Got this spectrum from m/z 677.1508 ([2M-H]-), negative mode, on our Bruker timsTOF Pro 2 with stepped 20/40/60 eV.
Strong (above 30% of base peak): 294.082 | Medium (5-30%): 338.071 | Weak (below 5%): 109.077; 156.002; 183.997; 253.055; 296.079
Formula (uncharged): C15H15ClFN3O3. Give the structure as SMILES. Clc1ccc(C(NC(=O)c2cnn(CCC)c2)C(=O)O)cc1F.
